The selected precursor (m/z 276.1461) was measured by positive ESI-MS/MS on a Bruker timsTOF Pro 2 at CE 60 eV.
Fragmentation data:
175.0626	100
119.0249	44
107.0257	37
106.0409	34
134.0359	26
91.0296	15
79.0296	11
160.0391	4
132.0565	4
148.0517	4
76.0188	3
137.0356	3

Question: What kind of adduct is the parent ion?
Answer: [M+H]+
Question: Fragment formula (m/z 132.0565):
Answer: C7H6N3+
Question: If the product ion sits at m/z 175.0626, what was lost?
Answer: C5H11NO
Question: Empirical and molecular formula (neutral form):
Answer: C13H17N5O2
Question: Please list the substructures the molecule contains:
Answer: alcohol; urea; pyridine; piperidine
Question: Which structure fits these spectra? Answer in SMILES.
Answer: Cc1nc2ccc(NC(=O)N3CCCC(O)C3)cn2n1
